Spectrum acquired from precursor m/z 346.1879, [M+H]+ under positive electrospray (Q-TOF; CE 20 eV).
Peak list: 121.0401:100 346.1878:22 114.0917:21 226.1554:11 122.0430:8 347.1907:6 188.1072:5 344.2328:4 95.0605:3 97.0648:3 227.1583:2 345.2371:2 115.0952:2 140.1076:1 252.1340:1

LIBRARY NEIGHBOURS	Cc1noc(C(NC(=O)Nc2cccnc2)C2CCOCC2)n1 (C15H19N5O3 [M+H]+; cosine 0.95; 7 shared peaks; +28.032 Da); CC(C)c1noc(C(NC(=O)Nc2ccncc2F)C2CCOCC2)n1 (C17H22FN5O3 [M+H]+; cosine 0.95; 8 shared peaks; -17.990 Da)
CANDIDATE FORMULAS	C16H31Cl2F2N (+1.3 ppm), C17H23N5O3 (+1.5 ppm), C9H28ClN9OS (-5.7 ppm), C14H29F2NO4S (+6.0 ppm), C17H28FNO3S (+9.4 ppm); 37 CHNOPSFCl formulas within 10 ppm
FORMULA	C17H23N5O3
FRAGMENTS	226.1554 C11H20N3O2+, 121.0401 C6H5N2O+, 114.0917 C6H12NO+, 95.0605 C5H7N2+
RDBE	9
GROUPS	urea, pyridine
SMILES	CC(C)c1noc(C(NC(=O)Nc2cccnc2)C2CCOCC2)n1
